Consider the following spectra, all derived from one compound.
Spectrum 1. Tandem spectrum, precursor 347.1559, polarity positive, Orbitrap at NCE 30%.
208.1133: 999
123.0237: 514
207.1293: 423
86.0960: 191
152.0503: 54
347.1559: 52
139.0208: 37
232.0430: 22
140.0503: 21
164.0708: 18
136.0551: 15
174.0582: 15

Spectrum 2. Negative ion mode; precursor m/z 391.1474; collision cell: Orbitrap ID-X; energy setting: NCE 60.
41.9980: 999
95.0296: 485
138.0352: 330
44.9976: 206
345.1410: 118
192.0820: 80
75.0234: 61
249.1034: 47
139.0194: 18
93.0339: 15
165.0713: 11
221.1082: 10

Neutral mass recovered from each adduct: 346.1486 from 347.1559 as [M+H]+, 346.1492 from 391.1474 as [M+HCOO]-.
{"formula": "C19H20F2N2O2", "fragments": "from the [M+HCOO]- precursor, 345.1410 C19H19F2N2O2-, 95.0296 C6H4F-, 75.0234 C6H3-, 41.9980 CNO-", "smiles": "CC(C)(CNC(=O)c1cccc(F)c1)CNC(=O)c1cccc(F)c1", "name": "3-fluoro-N-{3-[(3-fluorobenzoyl)amino]-2,2-dimethylpropyl}benzamide"}
